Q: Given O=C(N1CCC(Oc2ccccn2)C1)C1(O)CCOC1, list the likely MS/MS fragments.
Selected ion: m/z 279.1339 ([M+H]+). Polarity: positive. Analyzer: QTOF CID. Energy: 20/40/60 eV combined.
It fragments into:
70.0660[100] C4H8N+
279.1345[73] C14H19N2O4+
184.0973[70] C9H14NO3+
96.0451[67] C5H6NO+
78.0346[27] C5H4N+
148.0760[10] C9H10NO+
166.0869[5] C9H12NO2+
97.0288[5] C5H5O2+
191.0821[5] C10H11N2O2+
68.0505[4] C4H6N+
165.1027[3] C9H13N2O+
